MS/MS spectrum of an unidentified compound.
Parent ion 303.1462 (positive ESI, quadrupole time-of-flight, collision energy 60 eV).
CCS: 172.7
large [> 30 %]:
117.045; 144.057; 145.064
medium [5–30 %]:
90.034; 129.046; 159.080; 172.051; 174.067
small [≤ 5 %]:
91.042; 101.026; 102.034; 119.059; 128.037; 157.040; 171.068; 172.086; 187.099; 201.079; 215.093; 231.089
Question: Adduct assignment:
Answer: [M+H]+
Question: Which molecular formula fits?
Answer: C15H18N4O3
Question: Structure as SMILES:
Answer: CC1COC(CO)CN1C(=O)c1ccc2c(N)ncnc2c1
